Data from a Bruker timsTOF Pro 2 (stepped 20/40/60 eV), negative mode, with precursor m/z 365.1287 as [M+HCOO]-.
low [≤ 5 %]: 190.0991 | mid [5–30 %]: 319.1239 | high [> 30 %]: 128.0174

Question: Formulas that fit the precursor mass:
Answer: C15H20N4O2S (-0.6 ppm), C14H24O6S (+3.6 ppm), C7H19ClF2N8O2 (+5.4 ppm); 48 CHNOPSFCl formulas within 10 ppm
Question: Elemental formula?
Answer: C15H20N4O2S
Question: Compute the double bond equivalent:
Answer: 8
Question: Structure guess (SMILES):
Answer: Cc1sc(=O)n(CCC(=O)NCCNc2ccccn2)c1C
